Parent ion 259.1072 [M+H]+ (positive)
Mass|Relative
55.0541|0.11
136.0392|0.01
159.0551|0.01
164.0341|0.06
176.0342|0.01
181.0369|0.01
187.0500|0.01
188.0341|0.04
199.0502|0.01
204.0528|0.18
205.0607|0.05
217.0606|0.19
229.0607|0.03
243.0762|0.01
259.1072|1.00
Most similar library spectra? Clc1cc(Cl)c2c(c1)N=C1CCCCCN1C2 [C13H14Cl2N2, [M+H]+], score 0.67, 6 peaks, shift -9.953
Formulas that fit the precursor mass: C11H18ClF3O (+0.4 ppm), C10H18F3O2P (+1.1 ppm), C14H14N2O3 (-2.0 ppm); 11 CHNOPSFCl formulas within 5 ppm
What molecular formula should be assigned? C14H14N2O3
Major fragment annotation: 217.0606 C11H9N2O3+, 204.0528 C10H8N2O3+, 55.0541 C4H7+
Resolved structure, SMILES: O=C(O)c1ccc2c(=O)n3c(nc2c1)CCCCC3
Instrument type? Orbitrap ID-X
Collision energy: merged NCE 20/60
